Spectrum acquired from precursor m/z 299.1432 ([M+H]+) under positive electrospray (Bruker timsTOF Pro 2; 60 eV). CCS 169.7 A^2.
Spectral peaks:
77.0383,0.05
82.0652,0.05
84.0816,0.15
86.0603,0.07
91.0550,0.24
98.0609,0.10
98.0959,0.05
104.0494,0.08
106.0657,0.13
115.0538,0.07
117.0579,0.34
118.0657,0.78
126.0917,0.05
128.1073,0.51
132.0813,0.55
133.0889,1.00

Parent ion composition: C14H23N2O3S+. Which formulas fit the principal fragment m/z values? 133.0889 C9H11N+; 132.0813 C9H10N+; 128.1073 C7H14NO+; 118.0657 C8H8N+; 117.0579 C8H7N+; 98.0609 C5H8NO+; 86.0603 C4H8NO+; 84.0816 C5H10N+. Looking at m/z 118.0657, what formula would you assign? C8H8N+. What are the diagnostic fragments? 77.0383 = phenyl. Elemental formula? C14H22N2O3S. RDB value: 5. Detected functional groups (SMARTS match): tertiary amine; aniline nitrogen; benzene ring; morpholine. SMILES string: CC(CN1CCOCC1)Nc1ccc(S(C)(=O)=O)cc1. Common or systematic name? 4-methanesulfonyl-N-[1-(morpholin-4-yl)propan-2-yl]aniline.
